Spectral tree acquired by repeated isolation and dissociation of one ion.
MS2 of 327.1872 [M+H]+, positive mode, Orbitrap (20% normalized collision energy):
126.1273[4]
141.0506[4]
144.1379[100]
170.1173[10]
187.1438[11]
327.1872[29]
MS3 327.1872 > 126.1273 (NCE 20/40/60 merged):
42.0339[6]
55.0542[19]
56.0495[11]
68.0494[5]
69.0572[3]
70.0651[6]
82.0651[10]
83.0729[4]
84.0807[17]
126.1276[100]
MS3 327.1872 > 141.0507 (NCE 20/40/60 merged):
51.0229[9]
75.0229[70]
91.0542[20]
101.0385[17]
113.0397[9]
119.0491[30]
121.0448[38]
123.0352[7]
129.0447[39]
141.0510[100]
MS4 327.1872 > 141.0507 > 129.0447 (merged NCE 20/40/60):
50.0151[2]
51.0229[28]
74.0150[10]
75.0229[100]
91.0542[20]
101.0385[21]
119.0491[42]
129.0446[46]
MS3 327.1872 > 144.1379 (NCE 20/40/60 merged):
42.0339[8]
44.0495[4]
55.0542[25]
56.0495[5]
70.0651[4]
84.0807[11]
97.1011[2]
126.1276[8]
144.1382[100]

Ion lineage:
C17H25F2N2O2+ -(C9H9F2NO2)-> C8H16N+
C17H25F2N2O2+ -(C9H18N2O2)-> C8H7F2+
C17H25F2N2O2+ -(C9H7F2NO)-> C8H18NO+
{"formula": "C17H24F2N2O2", "smiles": "CCC1(CO)CCN(C(=O)NC(C)c2ccc(F)cc2F)CC1"}
